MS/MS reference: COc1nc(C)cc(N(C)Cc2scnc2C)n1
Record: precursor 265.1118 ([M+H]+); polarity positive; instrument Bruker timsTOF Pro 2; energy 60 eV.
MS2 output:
#Peak m/z,Height,assignment
112.0226,100,C5H6NS+
85.0119,77,
122.0721,33,C6H8N3+
81.0460,23,C4H5N2+
123.0560,22,C6H7N2O+
80.0507,20,
154.0987,16,C7H12N3O+
97.0771,10,C5H9N2+
82.0295,9,
109.0403,3,C5H5N2O+
95.0621,3,
138.0673,3,C6H8N3O+
110.0720,2,C5H8N3+
